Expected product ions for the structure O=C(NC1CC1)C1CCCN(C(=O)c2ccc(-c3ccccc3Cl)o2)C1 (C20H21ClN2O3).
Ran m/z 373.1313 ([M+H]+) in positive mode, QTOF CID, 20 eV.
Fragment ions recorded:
94.0657	46
112.0767	34
138.0559	70
167.1189	24
195.1142	406
205.0064	315
288.0795	93
316.0740	999
355.1217	62
373.1322	826
Ion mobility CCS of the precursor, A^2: 190.5
